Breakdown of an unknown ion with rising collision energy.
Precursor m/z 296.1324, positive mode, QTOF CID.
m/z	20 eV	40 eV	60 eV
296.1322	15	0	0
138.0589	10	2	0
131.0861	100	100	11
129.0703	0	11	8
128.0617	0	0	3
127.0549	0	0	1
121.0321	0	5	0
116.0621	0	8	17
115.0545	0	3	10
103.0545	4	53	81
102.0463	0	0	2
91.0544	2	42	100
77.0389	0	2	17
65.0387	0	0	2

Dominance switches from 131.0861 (C10H11+) to 91.0544 (C7H7+) across the collision energy range.
Q: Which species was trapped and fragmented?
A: [M+H]+
Q: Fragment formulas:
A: 131.0861 C10H11+, 129.0703 C10H9+, 116.0621 C9H8+, 115.0545 C9H7+, 103.0545 C8H7+, 91.0544 C7H7+, 77.0389 C6H5+
Q: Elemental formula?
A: C15H21NO3S
Q: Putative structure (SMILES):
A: c1(C2(C(=O)NCCCS(C)(=O)=O)CCC2)ccccc1
